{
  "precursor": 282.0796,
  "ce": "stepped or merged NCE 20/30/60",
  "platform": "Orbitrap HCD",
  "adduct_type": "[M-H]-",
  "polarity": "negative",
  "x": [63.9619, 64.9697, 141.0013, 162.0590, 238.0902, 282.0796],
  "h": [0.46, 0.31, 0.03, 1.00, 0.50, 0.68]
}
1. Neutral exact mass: 283.0878
2. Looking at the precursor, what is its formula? C13H16NO4S-
3. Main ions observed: 238.0902 C12H16NO2S-; 162.0590 C6H12NO2S-; 141.0013 C6H5O2S-; 64.9697 HO2S-; 63.9619 O2S-
4. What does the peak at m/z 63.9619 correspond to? O2S-
5. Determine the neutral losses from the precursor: CO2 (carbon dioxide) to 238.0902
6. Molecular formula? C13H17NO4S
7. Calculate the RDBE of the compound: 6
8. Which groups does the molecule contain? carboxylic acid; sulfonamide; benzene ring
9. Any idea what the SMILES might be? O=C(O)c1cccc(S(=O)(=O)N2CCCCCC2)c1
